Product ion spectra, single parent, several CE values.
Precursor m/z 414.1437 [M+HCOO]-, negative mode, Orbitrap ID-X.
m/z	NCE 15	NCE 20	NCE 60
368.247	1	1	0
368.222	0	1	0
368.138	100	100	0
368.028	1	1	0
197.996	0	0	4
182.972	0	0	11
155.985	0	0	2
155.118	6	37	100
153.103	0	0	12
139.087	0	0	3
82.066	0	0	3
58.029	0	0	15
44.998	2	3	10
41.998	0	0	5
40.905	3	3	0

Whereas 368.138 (C17H23ClN3O4-) is the most intense fragment under gentle conditions, 155.118 (C8H15N2O-) prevails under harsh ones.
FRAGMENTS: 368.138 C17H23ClN3O4-; 155.118 C8H15N2O-; 153.103 C8H13N2O-; 58.029 C2H4NO-
FORMULA: C17H24ClN3O4
SMILES: COc1cc(NC(=O)N2CCCC(CNC(C)=O)C2)c(OC)cc1Cl
